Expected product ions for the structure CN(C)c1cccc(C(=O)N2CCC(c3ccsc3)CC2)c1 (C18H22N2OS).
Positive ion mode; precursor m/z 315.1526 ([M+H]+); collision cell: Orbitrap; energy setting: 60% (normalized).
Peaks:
42.0336:137
79.0538:113
91.0538:55
93.0694:41
97.0102:145
105.0568:61
106.0647:101
107.0724:171
117.0694:44
120.0803:999
123.0258:29
134.0596:135
138.0909:121
148.0752:401
149.0415:26
151.0572:59
